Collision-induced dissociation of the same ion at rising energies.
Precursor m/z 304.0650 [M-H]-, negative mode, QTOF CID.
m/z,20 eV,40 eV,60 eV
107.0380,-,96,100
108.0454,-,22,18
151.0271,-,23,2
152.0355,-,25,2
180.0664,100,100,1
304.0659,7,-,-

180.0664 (C9H10NO3-) rules the low-energy spectrum, and 107.0380 (C6H5NO-) rules the high-energy one.
fragments: 180.0664 C9H10NO3-, 152.0355 C7H6NO3-, 151.0271 C7H5NO3-, 108.0454 C6H6NO-, 107.0380 C6H5NO-
formula: C15H15NO4S
smiles: c1sccc1CC(=O)Nc1ccc(C(=O)OCC)cc1O
name: ethyl 3-hydroxy-4-[2-(thiophen-3-yl)acetamido]benzoate
